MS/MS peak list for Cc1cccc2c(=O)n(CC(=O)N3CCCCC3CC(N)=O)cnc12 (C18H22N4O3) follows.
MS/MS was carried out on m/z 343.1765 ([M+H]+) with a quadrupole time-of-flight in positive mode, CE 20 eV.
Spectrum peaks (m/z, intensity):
big peaks (above 30% of base peak)	201.066 [C11H9N2O2+]
mid-size peaks (5-30%)	143.118 [C7H15N2O+] 326.150 [C18H20N3O3+] 343.177 [C18H23N4O3+] 173.072 [C10H9N2O+]
small peaks (below 5%)	84.082 [C5H10N+]
Collision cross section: 182.1
